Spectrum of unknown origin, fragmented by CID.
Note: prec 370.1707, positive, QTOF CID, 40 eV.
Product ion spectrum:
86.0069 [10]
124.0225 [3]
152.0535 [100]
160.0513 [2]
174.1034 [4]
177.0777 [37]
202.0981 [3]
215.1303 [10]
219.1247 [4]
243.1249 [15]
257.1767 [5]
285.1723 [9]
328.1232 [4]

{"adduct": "[M+H]+", "formula": "C19H23N5OS", "smiles": "Cc1cc(C(=O)NC2(c3nccs3)CCCC2)c2cnn(C(C)C)c2n1"}
